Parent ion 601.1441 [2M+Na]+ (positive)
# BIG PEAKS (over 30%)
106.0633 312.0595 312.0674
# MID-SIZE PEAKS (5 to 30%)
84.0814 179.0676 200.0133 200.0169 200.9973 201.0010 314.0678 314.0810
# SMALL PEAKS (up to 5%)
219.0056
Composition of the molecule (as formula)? C15H15NO3S
Key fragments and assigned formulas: 312.0674 C15H15NNaO3S+, 106.0633 C5H9NNa+, 84.0814 C5H10N+
Substructures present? carboxylic acid; amide; benzene ring; thiophene
Can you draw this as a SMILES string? O=C(NC1(C(=O)O)CCCC1)c1ccc2sccc2c1
What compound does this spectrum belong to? 1-(1-benzothiophene-5-amido)cyclopentane-1-carboxylic acid
Instrument: Bruker timsTOF Pro 2
Energy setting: 60 eV
Collision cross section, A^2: 244.6
